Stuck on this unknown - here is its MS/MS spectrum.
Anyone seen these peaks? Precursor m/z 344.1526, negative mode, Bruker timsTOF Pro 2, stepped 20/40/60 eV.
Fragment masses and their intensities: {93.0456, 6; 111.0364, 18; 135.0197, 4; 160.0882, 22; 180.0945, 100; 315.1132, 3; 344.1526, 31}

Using [M-H]-, the arithmetic 344.1526 + 1.0073 gives 345.1599 Da for M.
At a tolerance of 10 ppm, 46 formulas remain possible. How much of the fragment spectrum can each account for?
C17H20FN5O2 -0.7 ppm, 100%
C12H21ClFN9 +1.8 ppm, 100%
C18H24N3O2P -2.1 ppm, 100%
Fragment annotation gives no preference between C17H20FN5O2 and C12H21ClFN9; C17H20FN5O2 is the formula (-0.7 ppm, RDBE 10).
Here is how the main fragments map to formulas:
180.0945 C9H11FN3-, loss of C8H8N2O2
160.0882 C9H10N3-, loss of C8H9FN2O2
135.0197 C6H3N2O2-, loss of C11H16FN3
111.0364 C5H4FN2-, loss of C12H15N3O2
93.0456 C5H5N2-, loss of C12H14FN3O2
Rough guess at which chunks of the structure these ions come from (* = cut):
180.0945 *N1CCN(c2ncccc2F)CC1
160.0882 *c1cccnc1N1CCN(*)CC1
135.0197 *Oc1ccc(NC(*)=O)cn1
111.0364 *N(*)c1ncccc1F
Result: N-(6-ethoxypyridin-3-yl)-4-(3-fluoropyridin-2-yl)piperazine-1-carboxamide | C17H20FN5O2 | CCOc1ccc(NC(=O)N2CCN(c3ncccc3F)CC2)cn1
